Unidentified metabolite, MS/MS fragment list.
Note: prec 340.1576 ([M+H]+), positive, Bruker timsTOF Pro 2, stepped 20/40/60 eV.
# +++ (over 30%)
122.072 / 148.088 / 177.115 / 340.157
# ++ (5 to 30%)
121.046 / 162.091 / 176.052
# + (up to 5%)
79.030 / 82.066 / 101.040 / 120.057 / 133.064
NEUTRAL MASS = 339.1495
PRECURSOR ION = C18H19FN5O+
FRAGMENTS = 176.052 C10H7FNO+; 82.066 C5H8N+
FORMULA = C18H18FN5O
RDBE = 12
GROUPS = tertiary amine; aniline nitrogen; benzene ring; piperazine; pyrimidine; aryl fluoride
SMILES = Fc1cccc(-c2cnc(CN3CCN(c4ncccn4)CC3)o2)c1
